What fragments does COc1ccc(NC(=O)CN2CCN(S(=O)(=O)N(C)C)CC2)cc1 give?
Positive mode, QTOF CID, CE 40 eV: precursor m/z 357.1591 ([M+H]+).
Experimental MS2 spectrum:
30-100%: [85.0761 [C4H9N2+], 97.0762 [C5H9N2+], 99.0921 [C5H11N2+], 136.0762 [C8H10NO+], 162.0557 [C9H8NO2+], 163.0543, 205.0980 [C11H13N2O2+], 206.0967]
5-30%: [70.0650 [C4H8N+], 84.0686 [C4H8N2+], 122.0603 [C7H8NO+], 161.0384]
Ion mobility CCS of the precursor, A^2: 188.3
